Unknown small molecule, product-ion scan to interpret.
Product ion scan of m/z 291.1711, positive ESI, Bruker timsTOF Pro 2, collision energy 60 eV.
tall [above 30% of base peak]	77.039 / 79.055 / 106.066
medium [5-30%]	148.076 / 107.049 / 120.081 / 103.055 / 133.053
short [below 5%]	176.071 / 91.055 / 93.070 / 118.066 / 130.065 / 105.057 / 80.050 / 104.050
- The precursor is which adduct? [M+H]+
- Candidate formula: C16H22N2O3
- Candidate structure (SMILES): C(C)(=O)Nc1cc(C(=O)N2CC(C)OC(C)C2)ccc1C
- What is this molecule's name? N-[5-(2,6-dimethylmorpholine-4-carbonyl)-2-methylphenyl]acetamide
